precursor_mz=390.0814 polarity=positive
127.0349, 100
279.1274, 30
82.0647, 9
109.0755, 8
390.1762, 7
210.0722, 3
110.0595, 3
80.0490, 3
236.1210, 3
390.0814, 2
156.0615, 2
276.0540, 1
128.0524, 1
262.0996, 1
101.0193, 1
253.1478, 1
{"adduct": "[M+H]+", "formula": "C19H14ClF2N3O2", "fragments": "127.0349 C7H5F2+, 82.0647 C5H8N+", "smiles": "Fc1ccc(CN2CC(c3nc(-c4ccccc4Cl)no3)CC2=O)c(F)c1", "instrument": "Orbitrap ID-X", "collision_energy": "stepped or merged NCE 20/30/60"}
